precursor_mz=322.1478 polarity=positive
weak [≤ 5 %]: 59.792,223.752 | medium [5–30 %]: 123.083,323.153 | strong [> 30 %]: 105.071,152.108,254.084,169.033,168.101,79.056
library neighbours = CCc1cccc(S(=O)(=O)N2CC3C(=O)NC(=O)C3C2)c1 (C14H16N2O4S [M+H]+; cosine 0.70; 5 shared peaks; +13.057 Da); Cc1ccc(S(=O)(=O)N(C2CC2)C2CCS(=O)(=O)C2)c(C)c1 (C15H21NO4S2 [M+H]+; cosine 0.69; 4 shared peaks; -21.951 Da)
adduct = [M+H-H2O]+
formula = C17H25NO4S
precursor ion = C17H24NO3S+
groups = alcohol; sulfonamide; benzene ring; morpholine
smiles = Cc1ccc(S(=O)(=O)N2CCOCC2C2CCCC2O)c(C)c1
instrument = Bruker timsTOF Pro 2
collision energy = 20/40/60 eV combined
ccs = 169.7
